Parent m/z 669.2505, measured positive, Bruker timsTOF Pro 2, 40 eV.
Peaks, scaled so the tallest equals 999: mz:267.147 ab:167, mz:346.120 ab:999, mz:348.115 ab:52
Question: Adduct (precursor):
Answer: [2M+Na]+
Question: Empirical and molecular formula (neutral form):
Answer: C15H21N3O3S
Question: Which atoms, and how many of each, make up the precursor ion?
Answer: C30H42N6NaO6S2+
Question: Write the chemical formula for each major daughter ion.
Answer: 267.147 C15H20N2NaO+
Question: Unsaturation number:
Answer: 7
Question: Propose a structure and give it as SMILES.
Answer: N1(C(=O)C2CCN(S(N)(=O)=O)CC2)c2ccccc2CC1C
